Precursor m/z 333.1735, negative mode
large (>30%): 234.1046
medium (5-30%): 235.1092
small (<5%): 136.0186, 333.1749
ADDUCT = [M-H]-
NEUTRAL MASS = 334.1805
FORMULA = C17H23FN4O2
FRAGMENTS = 234.1046 C12H13FN3O-
RDBE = 8
SMILES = C1(Nc2nc3cc(F)ccc3o2)CCN(C(=O)NC(C)(C)C)CC1
NAME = N-tert-butyl-4-[(5-fluoro-1,3-benzoxazol-2-yl)amino]piperidine-1-carboxamide
INSTRUMENT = Bruker timsTOF Pro 2
COLLISION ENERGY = 20 eV
CCS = 195.8
